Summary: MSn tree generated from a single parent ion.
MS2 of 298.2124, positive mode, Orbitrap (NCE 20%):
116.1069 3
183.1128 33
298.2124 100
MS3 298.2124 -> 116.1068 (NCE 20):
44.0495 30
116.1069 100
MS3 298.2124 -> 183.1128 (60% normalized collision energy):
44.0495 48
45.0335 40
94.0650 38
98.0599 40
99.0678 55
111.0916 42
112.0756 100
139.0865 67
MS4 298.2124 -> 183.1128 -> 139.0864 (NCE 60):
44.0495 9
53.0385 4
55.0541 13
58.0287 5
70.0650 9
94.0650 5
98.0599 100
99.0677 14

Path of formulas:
C15H28N3O3+ -(C9H14N2O2)-> C6H14NO+
C15H28N3O3+ -(C6H13NO)-> C9H15N2O2+ -(C2H4O)-> C7H11N2O+
1. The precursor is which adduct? [M+H]+
2. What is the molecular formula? C15H27N3O3
3. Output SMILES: CN1CCC(C(=O)NCCN2CCOCC2(C)C)CC1=O
